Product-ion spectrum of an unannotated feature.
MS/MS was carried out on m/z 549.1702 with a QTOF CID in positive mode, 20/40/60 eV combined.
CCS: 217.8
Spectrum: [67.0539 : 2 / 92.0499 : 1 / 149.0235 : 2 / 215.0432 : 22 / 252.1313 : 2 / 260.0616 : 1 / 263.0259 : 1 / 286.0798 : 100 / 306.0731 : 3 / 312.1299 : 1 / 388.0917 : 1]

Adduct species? [2M+Na]+. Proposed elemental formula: C12H13N3O4. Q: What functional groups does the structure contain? carboxylic acid; amide; benzene ring; imidazole. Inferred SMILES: CC(NC(=O)Cn1c(=O)[nH]c2ccccc21)C(=O)O.
